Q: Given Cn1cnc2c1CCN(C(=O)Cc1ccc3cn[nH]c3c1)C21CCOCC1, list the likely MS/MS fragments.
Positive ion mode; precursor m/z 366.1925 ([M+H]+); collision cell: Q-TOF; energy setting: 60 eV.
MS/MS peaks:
131.0619:100,
147.0924:63,
161.1081:62,
146.0847:61,
133.0770:59,
120.0815:30,
145.0770:26,
149.1077:22,
159.0563:15
